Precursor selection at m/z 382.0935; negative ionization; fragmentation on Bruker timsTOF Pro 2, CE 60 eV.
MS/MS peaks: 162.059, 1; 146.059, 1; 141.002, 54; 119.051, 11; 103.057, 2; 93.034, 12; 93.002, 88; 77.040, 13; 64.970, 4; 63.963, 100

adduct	[M-H]-
formula	C18H19F2NO4S
smiles	CCS(=O)(=O)c1ccccc1C(=O)NC(C)c1cccc(OC(F)F)c1
